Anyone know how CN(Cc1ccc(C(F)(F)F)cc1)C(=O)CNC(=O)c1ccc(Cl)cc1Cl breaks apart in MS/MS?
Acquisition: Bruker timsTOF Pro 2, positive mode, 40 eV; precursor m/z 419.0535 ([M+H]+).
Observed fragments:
"mz","relative abundance","Ion"
"159.042","33","C8H6F3+"
"172.956","100","C7H3Cl2O+"
"190.085","11","C9H11F3N+"
"201.983","4",""
